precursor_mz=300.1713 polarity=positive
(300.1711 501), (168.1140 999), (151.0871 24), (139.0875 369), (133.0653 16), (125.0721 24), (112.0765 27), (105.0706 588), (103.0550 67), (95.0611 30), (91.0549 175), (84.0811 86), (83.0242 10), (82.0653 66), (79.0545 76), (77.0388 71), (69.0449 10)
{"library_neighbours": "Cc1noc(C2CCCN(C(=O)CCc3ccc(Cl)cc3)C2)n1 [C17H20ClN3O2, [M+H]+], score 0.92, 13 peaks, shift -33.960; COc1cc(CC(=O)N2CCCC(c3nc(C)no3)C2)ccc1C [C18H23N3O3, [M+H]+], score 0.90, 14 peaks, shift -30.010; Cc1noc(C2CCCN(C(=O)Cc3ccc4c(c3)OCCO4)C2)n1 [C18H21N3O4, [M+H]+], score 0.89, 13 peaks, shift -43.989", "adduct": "[M+H]+", "candidate_formulas": "C8H23FN7O2P (+1.8 ppm), C17H21N3O2 (+2.2 ppm), C15H26NO3P (-3.4 ppm), C13H27ClFNO3 (-7.8 ppm), C12H19F2N7 (-9.9 ppm); 22 CHNOPSFCl formulas within 10 ppm", "formula": "C17H21N3O2", "name": "1-[3-(3-methyl-1,2,4-oxadiazol-5-yl)piperidin-1-yl]-3-phenylpropan-1-one", "smiles": "Cc1noc(C2CCCN(C(=O)CCc3ccccc3)C2)n1", "instrument": "Bruker timsTOF Pro 2", "collision_energy": "stepped 20/40/60 eV", "ccs": "161.3"}
